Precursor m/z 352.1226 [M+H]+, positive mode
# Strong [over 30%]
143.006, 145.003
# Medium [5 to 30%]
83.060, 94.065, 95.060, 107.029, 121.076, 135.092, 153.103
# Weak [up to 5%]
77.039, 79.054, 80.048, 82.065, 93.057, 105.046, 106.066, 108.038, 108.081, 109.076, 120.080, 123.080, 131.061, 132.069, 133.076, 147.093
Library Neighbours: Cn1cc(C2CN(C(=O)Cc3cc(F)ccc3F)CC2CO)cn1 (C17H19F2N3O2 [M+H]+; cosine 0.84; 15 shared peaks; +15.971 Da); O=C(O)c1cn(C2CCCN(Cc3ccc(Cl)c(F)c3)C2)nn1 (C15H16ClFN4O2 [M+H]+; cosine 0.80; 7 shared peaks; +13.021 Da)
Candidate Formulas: C17H19ClFN3O2 (+1.0 ppm), C16H19FN3O3P (+1.5 ppm), C20H15F2N3O (-8.5 ppm), C13H15ClFN9 (+8.6 ppm), C14H23ClFN3O2S (-8.6 ppm); 76 CHNOPSFCl formulas within 10 ppm
Formula: C17H19ClFN3O2
Smiles: Cn1cc(C2CN(C(=O)Cc3ccc(F)cc3Cl)CC2CO)cn1
Instrument: Bruker timsTOF Pro 2
Collision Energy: 60 eV
Ccs: 181.2
